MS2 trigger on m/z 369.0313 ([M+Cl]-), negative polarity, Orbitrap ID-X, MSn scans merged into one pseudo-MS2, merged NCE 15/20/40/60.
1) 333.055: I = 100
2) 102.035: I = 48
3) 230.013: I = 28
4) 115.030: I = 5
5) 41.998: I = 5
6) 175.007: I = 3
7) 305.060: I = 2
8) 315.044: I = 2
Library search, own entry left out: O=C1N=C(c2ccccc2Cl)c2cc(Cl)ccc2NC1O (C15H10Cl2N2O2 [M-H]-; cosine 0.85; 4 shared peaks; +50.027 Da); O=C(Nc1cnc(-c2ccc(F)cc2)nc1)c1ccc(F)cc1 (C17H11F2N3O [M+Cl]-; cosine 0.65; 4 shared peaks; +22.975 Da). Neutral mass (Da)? 334.0621. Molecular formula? C18H11ClN4O. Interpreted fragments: 333.055 C18H10ClN4O-, 230.013 C11H5ClN3O-, 102.035 C7H4N-. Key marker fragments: 41.998 = cyanate. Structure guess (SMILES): N#Cc1ccc(C(=O)Nc2cnc(-c3cccc(Cl)c3)nc2)cc1. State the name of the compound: N-[2-(3-chlorophenyl)pyrimidin-5-yl]-4-cyanobenzamide.
